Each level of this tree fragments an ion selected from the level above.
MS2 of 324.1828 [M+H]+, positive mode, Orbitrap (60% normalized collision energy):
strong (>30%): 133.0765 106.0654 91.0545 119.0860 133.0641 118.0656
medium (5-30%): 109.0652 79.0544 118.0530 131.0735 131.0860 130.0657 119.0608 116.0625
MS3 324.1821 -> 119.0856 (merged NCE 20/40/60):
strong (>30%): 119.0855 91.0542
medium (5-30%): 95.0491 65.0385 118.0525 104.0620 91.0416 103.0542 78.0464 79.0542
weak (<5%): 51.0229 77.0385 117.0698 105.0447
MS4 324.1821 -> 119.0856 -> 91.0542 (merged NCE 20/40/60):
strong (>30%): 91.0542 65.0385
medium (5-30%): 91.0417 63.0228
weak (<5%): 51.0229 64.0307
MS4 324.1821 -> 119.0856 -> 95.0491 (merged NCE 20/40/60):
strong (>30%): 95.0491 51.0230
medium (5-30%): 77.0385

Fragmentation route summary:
C18H22N5O+ -(C9H11N5O)-> C9H11+ -(C2H4)-> C7H7+
FORMULA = C18H21N5O
SMILES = Cc1ccc(-n2nnnc2NCC(O)c2cc(C)cc(C)c2)cc1
